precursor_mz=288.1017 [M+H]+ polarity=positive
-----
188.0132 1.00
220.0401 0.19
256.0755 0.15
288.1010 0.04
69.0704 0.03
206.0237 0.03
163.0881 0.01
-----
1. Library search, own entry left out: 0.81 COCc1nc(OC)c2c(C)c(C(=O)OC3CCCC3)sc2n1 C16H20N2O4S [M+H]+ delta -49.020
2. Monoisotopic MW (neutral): 287.0940
3. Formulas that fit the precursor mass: C11H17N3O4S (+1.6 ppm), C10H19ClFNO5 (+2.9 ppm), C9H19FNO6P (+3.6 ppm), C7H16F2N5O3P (-5.1 ppm), C10H20Cl2FN3O (-8.1 ppm); 39 CHNOPSFCl formulas within 10 ppm
4. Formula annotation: C11H17N3O4S
5. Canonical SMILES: COC(=O)c1cc(S(=O)(=O)N(C)C(C)C2CC2)[nH]n1
6. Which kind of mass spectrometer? Bruker timsTOF Pro 2
7. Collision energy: 20 eV
8. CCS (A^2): 161.3
